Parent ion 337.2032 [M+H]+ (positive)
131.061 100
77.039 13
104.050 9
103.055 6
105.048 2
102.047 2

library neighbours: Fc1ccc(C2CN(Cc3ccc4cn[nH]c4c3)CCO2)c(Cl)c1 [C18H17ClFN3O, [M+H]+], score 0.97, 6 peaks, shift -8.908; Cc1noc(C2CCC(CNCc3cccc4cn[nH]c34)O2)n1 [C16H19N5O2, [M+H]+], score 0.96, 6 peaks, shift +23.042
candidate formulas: C20H24N4O (+2.7 ppm), C14H26F2N4O3 (-4.1 ppm), C20H32S2 (+4.1 ppm); 25 CHNOPSFCl formulas within 10 ppm
formula: C20H24N4O
fragments: 131.061 C8H7N2+; 104.050 C7H6N+; 77.039 C6H5+
smiles: Cc1ccc(NCc2cccc3cn[nH]c23)cc1NC(=O)C(C)(C)C
name: N-(5-{[(1H-indazol-7-yl)methyl]amino}-2-methylphenyl)-2,2-dimethylpropanamide
instrument: Bruker timsTOF Pro 2
collision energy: 60 eV
ccs: 181.5
